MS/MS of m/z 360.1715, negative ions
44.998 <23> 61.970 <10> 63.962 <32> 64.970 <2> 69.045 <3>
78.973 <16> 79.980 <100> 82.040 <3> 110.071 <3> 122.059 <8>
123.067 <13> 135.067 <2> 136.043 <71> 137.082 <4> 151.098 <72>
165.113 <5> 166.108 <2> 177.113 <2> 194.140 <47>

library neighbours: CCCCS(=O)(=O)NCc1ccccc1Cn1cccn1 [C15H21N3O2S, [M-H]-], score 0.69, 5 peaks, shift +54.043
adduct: [M+HCOO]-
neutral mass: 315.1729
formula: C13H25N5O2S
smiles: n1c(NCCNS(=O)(=O)CCCC)cc(NCC)nc1C
instrument: Orbitrap ID-X
collision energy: NCE 60%
